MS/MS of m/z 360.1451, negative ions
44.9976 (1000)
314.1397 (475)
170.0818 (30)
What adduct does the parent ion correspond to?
[M+HCOO]-
Exact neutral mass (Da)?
315.1471
Give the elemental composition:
C18H21NO4
Precursor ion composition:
C19H22NO6-
Determine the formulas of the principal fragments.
314.1397 C18H20NO4-
From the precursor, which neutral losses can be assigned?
CH2O2 (formic acid from the adduct) to 314.1397
SMILES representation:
O=C(NCC(O)c1ccc(-c2ccco2)cc1)C1CCOCC1
Instrument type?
Orbitrap ID-X
Collision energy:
NCE 20%
